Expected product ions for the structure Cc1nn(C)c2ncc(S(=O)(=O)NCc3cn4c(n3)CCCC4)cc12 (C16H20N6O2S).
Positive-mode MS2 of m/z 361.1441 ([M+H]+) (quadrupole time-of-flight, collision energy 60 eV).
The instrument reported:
80.0496  26
82.0652  20
91.0545  27
93.0574  27
94.0528  81
94.0647  21
107.0607  85
108.0808  55
118.0657  53
119.0633  25
120.0689  101
135.0922  1000
